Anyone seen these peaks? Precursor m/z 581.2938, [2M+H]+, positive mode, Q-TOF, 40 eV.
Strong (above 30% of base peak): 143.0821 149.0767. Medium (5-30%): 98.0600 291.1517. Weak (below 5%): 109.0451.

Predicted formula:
C16H19FN2O2
Major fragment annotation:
149.0767 C10H10F+, 143.0821 C6H11N2O2+, 98.0600 C5H8NO+
How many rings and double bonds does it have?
8
Structure, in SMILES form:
O=C1CCCC(C(=O)NC2CCCc3cc(F)ccc32)N1
